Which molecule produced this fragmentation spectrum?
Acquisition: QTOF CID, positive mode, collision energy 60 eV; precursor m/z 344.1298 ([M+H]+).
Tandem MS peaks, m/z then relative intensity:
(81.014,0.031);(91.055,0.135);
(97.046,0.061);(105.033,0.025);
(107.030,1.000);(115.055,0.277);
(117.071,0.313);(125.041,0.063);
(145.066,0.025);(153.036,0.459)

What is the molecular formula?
C19H18FNO4
Write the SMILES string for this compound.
N1(C(=O)c2ccc(CO)c(F)c2)CCCC1c1ccc2c(c1)OCO2
Structure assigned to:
{4-[2-(1,3-dioxaindan-5-yl)pyrrolidine-1-carbonyl]-2-fluorophenyl}methanol
